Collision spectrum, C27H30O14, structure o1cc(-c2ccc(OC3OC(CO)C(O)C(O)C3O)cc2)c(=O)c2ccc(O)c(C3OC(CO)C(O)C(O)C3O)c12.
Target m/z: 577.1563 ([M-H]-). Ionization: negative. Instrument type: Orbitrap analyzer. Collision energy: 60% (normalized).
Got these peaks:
[457.1161, 4] = C23H21O10-
[439.1049, 2] = C23H19O9-
[429.1202, 4] = C22H21O9-
[306.0546, 2] = C18H10O5-
[295.0612, 8] = C17H11O5-
[294.0534, 38] = C17H10O5-
[277.0510, 3] = C17H9O4-
[276.0429, 7] = C17H8O4-
[267.0661, 19] = C16H11O4-
[266.0583, 100] = C16H10O4-
[265.0506, 6] = C16H9O4-
[252.0433, 2] = C15H8O4-
